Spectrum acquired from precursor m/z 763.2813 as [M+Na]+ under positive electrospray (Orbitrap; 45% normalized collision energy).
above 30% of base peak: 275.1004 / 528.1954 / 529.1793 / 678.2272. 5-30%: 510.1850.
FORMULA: C37H48N4O8S2
FRAGMENTS: 678.2272 C33H41N3NaO7S2+; 275.1004 C12H16N2NaO4+
CLASS: Amino acids, peptides, and analogues
SMILES: CCCCC1(CCCC)CN(c2ccccc2)c2cc(SC)c(OCC(=O)NC(C(=O)NC(CC)C(=O)O)c3ccc(O)cc3)cc2S(=O)(=O)N1
NAME: Odevixibat
